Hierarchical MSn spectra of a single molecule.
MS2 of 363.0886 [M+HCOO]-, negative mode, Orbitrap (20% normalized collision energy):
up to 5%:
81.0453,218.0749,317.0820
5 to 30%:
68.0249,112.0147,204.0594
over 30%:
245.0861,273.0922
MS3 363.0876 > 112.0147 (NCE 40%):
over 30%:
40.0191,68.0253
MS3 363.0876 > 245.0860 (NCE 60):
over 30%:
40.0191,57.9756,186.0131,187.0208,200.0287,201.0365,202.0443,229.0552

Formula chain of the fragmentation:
C14H15N6O4S- -(C11H13N3O2S)-> C3H2N3O2-
1. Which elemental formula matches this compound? C13H14N6O2S
2. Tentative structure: CCc1cc2c(NCCn3cc(C(=O)O)nn3)ncnc2s1
